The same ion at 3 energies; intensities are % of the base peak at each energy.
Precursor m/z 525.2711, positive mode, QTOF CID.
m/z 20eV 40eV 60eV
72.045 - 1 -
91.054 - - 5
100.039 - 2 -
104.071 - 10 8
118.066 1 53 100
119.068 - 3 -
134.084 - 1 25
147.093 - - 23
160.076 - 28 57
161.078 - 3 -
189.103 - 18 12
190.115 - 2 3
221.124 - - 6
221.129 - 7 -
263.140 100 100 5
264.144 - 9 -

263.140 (C14H19N2O3+) dominates at low energy and 118.066 (C8H8N+) at high energy.
Adduct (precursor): [2M+H]+
Annotate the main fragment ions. 263.140 C14H19N2O3+, 189.103 C11H13N2O+, 160.076 C10H10NO+, 147.093 C9H11N2+, 134.084 C8H10N2+, 118.066 C8H8N+
What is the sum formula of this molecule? C14H18N2O3
Proposed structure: CCOC(=O)CNC1CC(=O)N(c2ccccc2)C1
